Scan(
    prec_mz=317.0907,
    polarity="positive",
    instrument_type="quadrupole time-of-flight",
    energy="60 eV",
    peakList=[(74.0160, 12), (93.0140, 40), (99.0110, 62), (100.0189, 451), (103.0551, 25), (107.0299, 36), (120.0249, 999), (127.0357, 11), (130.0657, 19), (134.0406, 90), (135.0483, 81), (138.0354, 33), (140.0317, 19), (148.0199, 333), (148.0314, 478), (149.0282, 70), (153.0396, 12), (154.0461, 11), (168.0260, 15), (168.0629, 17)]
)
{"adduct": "[M+H]+", "precursor_ion": "C17H12F3N2O+", "formula": "C17H11F3N2O", "smiles": "N#Cc1cc(C(=O)N2CCCc3cc(F)cc(F)c32)ccc1F"}
